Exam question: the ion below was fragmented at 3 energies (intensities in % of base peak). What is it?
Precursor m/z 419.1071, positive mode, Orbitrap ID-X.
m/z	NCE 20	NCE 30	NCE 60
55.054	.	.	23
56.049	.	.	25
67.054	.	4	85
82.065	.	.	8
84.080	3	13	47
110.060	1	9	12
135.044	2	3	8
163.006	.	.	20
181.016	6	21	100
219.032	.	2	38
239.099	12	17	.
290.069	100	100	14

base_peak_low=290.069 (C14H13ClN3O2+); base_peak_high=181.016 (C8H6ClN2O+)
Question: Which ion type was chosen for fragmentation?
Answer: [M+H]+
Question: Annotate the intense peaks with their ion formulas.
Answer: 290.069 C14H13ClN3O2+, 239.099 C12H13F2N2O+, 219.032 C11H8ClN2O+, 181.016 C8H6ClN2O+, 163.006 C8H4ClN2+, 110.060 C6H8NO+, 84.080 C5H10N+, 67.054 C5H7+
Question: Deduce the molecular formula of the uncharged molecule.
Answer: C20H17ClF2N4O2
Question: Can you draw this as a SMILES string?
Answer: O=C(Nc1ccc(F)cc1F)N1CCC(n2cnc3cc(Cl)ccc3c2=O)CC1
Question: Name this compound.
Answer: 4-(7-CHLORO-4-OXO-3,4-DIHYDROQUINAZOLIN-3-YL)-N-(2,4-DIFLUOROPHENYL)PIPERIDINE-1-CARBOXAMIDE
